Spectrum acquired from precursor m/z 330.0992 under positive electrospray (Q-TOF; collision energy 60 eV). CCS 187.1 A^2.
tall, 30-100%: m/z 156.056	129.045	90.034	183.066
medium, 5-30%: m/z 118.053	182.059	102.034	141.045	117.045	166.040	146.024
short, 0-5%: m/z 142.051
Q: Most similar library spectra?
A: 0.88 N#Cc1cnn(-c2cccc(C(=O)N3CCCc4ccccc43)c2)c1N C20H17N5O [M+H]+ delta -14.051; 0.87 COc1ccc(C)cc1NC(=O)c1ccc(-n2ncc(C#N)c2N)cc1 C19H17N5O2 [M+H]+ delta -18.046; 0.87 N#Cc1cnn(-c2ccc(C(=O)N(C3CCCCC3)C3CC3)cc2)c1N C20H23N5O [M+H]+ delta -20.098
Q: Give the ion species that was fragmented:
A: [M+H-NH3]+
Q: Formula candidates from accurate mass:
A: C18H14N6O2 (+1.9 ppm), C18H16F6 (+8.2 ppm), C19H19FO5 (-9.2 ppm); 88 CHNOPSFCl formulas within 10 ppm
Q: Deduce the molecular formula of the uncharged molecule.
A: C18H14N6O2
Q: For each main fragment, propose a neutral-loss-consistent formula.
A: 183.066 C10H7N4+, 156.056 C9H6N3+, 90.034 C6H4N+
Q: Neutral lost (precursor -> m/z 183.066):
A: C8H5NO2
Q: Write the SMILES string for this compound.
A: O=C(Nc1ccccc1C(N)=O)c1cccc(-n2ncc(C#N)c2N)c1
